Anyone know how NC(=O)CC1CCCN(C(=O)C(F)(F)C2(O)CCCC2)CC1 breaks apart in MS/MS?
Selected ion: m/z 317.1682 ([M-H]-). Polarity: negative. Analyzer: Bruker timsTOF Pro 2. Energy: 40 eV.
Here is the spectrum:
peak_mz|Int.
94.0114|70
94.9942|4
120.0844|3
190.1049|100
215.0973|6
233.1132|6
